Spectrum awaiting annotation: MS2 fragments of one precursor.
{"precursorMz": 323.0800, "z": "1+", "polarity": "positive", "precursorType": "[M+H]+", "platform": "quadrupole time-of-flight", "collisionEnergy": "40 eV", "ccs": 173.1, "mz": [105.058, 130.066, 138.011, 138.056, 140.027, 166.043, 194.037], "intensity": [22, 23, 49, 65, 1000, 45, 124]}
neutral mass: 322.0720
precursor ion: C15H16ClN2O4+
formula: C15H15ClN2O4
rdbe: 9
groups: carboxylic acid, amide, lactam, benzene ring, aryl chloride
smiles: OC(=O)C1(NC(=O)C2CC(=O)N(c3ccc(Cl)cc3)C2)CC1
name: 1-[1-(4-chlorophenyl)-5-oxopyrrolidine-3-amido]cyclopropane-1-carboxylic acid
